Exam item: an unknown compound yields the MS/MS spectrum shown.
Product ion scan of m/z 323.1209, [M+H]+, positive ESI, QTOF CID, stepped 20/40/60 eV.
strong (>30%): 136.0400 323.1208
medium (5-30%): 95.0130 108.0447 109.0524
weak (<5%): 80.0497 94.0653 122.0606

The [M+H]+ assignment implies a neutral mass of 323.1209 - 1.0073 = 322.1136 Da.
Of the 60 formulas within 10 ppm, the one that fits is C16H16F2N2O3 (+2.2 ppm, RDBE 9).
So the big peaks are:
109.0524 C6H7NO+, loss of C10H10F2NO2
108.0447 C6H6NO+, loss of C10H11F2NO2
80.0497 C5H6N+, loss of C11H11F2NO3
Spectrum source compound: Cc1ccc(NC(=O)c2ccc(=O)n(C)c2)cc1OCC(F)F, C16H16F2N2O3.
